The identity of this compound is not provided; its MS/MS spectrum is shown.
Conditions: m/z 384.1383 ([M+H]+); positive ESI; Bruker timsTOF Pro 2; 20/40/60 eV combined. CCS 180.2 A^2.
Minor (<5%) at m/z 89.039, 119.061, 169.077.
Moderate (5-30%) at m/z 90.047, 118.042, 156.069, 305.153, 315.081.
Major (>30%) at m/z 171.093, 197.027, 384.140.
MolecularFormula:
C20H21N3O3S
Candidate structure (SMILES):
CS(=O)(=O)Cc1cccc(C(=O)N2CCCC2c2nc3ccccc3[nH]2)c1
Proposed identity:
2-{1-[3-(methanesulfonylmethyl)benzoyl]pyrrolidin-2-yl}-1H-1,3-benzodiazole
